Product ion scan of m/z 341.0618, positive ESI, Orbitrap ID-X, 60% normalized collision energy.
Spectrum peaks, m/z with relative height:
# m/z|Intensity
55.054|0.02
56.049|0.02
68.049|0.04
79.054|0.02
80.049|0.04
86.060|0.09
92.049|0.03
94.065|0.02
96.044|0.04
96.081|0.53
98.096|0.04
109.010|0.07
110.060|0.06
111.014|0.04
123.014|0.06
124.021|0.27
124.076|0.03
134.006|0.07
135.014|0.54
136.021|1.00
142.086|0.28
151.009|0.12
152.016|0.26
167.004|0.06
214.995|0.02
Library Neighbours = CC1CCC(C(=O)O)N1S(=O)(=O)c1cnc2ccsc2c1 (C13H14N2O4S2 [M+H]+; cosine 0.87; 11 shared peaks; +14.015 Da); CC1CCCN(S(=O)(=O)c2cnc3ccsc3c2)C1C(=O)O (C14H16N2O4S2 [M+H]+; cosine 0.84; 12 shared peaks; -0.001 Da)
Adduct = [M+H]+
Formula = C14H16N2O4S2
Fragments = 142.086 C7H12NO2+; 136.021 C7H6NS+; 135.014 C7H5NS+; 96.081 C6H10N+; 86.060 C4H8NO+
Groups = carboxylic acid; sulfonamide; pyridine; pyrrolidine; thiophene
Name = 2-ethyl-1-{thieno[3,2-b]pyridine-6-sulfonyl}pyrrolidine-3-carboxylic acid
Smiles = CCC1C(C(=O)O)CCN1S(=O)(=O)c1cnc2ccsc2c1
